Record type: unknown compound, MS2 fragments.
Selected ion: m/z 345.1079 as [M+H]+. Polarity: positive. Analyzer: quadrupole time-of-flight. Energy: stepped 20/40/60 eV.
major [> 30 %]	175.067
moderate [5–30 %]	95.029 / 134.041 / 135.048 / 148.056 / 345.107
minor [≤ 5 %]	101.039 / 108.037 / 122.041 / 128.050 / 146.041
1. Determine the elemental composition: C18H17FN2O2S
2. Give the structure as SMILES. O=S(=O)(CCc1ccccc1)Cc1ccn(-c2cccc(F)c2)n1
3. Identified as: 1-(3-fluorophenyl)-3-[(2-phenylethanesulfonyl)methyl]-1H-pyrazole
